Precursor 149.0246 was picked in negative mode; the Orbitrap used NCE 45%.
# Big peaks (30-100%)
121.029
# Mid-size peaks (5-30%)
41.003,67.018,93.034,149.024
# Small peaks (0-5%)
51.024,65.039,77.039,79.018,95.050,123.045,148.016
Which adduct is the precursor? [M-H]-. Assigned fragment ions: 121.029 C7H5O2-; 93.034 C6H5O-; 79.018 C5H3O-; 65.039 C5H5-; 41.003 C2HO-. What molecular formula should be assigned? C8H6O3. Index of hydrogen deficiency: 6. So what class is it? Benzofurans. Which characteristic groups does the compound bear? ketone, phenol, benzene ring. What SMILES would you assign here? O=C1COc2cc(O)ccc21. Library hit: 6-hydroxybenzofuran-3(2H)-one.
